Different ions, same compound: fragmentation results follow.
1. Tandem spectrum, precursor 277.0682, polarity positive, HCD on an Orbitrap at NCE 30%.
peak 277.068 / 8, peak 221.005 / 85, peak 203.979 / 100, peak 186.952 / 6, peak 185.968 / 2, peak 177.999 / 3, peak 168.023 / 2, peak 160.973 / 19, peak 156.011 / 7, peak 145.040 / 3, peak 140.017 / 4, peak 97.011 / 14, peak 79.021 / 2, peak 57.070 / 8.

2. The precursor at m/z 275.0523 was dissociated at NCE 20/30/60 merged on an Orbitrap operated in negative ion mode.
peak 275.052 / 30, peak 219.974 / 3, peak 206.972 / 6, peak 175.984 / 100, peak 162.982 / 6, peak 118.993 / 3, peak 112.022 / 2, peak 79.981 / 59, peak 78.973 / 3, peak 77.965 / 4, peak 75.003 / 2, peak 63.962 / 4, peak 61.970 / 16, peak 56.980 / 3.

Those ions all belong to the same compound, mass 276.0609 from 277.0682 as [M+H]+; 276.0596 from 275.0523 as [M-H]-.
Question: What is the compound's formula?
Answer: C10H16N2O3S2
Question: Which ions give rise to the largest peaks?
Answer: from the [M+H]+ precursor, 221.005 C6H9N2O3S2+, 203.979 C6H6NO3S2+, 160.973 C5H5O2S2+, 97.011 C5H5S+, 57.070 C4H9+
Question: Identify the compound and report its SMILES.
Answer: CCC(C)NC(=O)c1cc(S(N)(=O)=O)c(C)s1
